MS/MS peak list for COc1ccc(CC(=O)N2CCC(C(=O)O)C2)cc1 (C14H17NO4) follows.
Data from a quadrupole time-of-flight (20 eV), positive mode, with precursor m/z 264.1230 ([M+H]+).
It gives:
98.060[20%] <C5H8NO+>, 116.071[100%] <C5H10NO2+>, 121.066[63%] <C8H9O+>, 246.114[4%] <C14H16NO3+>, 264.124[86%] <C14H18NO4+>
CCS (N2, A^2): 160.4
